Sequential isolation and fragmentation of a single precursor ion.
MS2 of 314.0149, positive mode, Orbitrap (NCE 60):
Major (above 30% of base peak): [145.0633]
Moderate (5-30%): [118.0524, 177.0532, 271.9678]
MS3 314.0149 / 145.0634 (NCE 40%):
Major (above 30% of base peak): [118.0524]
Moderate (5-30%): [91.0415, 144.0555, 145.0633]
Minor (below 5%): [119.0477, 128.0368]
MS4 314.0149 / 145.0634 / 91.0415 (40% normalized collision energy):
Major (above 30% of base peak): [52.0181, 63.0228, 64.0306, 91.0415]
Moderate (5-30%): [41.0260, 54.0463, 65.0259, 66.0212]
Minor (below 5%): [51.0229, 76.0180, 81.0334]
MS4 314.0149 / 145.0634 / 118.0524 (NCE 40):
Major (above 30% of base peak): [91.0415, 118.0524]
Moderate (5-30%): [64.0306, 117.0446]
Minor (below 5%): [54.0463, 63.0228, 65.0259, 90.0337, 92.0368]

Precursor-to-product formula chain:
C11H13IN3+, minus C3H6I gives C8H7N3+, minus C2H2N2 gives C6H5N+
C11H13IN3+, minus C3H6I gives C8H7N3+, minus CHN gives C7H6N2+
{"adduct": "[M+H]+", "formula": "C11H12IN3", "smiles": "n1cnc2ccc(I)cc2c1NC(C)C"}
